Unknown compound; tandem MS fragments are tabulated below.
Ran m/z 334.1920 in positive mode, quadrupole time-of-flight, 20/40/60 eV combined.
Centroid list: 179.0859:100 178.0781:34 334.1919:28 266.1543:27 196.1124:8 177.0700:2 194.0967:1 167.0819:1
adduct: [M+H]+
formula: C21H23N3O
smiles: CC(C)C(=O)NCc1ccccc1-c1ccc(Cn2ccnc2)cc1
name: N-({4'-[(1H-imidazol-1-yl)methyl]-[1,1'-biphenyl]-2-yl}methyl)-2-methylpropanamide
